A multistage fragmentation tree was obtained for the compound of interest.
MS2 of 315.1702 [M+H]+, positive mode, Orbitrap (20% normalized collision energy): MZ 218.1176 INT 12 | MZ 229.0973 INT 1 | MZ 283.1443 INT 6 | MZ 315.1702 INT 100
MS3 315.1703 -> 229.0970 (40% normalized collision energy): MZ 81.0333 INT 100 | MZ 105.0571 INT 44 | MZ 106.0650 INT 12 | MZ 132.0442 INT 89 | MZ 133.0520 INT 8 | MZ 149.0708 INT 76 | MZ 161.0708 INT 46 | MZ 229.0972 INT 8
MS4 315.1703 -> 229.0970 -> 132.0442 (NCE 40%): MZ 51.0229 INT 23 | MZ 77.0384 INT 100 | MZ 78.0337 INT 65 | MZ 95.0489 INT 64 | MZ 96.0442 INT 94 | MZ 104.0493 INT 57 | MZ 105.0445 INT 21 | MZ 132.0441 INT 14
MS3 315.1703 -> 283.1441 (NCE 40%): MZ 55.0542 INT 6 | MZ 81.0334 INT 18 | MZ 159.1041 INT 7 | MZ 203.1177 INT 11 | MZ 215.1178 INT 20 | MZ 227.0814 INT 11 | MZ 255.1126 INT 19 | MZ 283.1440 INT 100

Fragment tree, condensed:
C18H23N2O3+ -(C5H10O)-> C13H13N2O2+ -(C5H7NO)-> C8H6NO+
C18H23N2O3+ -(CH4O)-> C17H19N2O2+
{"formula": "C18H22N2O3", "smiles": "COC1CCN(c2ccc(C(=O)NCc3ccco3)cc2)CC1"}
